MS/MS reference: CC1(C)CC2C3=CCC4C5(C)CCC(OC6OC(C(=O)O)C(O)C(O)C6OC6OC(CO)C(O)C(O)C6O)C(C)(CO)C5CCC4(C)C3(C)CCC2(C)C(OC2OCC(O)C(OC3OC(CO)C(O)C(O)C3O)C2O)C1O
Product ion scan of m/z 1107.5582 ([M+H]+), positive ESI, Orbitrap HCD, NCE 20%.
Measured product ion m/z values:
strong (>30%): 163.060 421.347 439.357
medium (5-30%): 97.028 115.039 127.039 141.018 145.049 321.082 381.315 403.336 457.367
